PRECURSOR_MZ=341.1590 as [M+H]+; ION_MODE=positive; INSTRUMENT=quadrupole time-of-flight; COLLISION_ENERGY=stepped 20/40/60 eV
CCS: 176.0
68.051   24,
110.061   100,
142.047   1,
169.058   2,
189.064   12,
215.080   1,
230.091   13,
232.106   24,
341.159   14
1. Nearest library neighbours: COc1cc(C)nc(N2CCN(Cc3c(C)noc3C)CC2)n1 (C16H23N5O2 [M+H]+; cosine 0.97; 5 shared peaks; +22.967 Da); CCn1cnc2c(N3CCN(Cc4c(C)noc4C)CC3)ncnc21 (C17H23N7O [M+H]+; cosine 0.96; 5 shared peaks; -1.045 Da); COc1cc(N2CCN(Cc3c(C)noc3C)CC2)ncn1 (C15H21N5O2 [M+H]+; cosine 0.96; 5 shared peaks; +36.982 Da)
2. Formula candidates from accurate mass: C16H19F3N4O (+1.8 ppm), C14H16N10O (+2.6 ppm), C14H24N6S2 (+3.9 ppm); 49 CHNOPSFCl formulas within 10 ppm
3. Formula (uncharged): C16H19F3N4O
4. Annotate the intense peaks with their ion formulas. 232.106 C10H13F3N3+, 110.061 C6H8NO+, 68.051 C4H6N+
5. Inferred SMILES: Cc1noc(C)c1CN1CCN(c2cccc(C(F)(F)F)n2)CC1
